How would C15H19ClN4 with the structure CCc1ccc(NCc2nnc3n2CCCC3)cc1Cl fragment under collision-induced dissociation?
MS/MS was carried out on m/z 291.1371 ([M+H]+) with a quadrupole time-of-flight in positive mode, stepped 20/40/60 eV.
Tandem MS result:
{"peakList": [[82.041,8,"C3H4N3+"],[83.048,4,"C3H5N3+"],[96.056,4,"C4H6N3+"],[124.088,87,"C6H10N3+"],[136.088,37,"C7H10N3+"],[140.027,2,"C7H7ClN+"],[153.035,11,"C8H8ClN+"],[168.058,25,"C9H11ClN+"],[291.138,100,"C15H20ClN4+"]]}
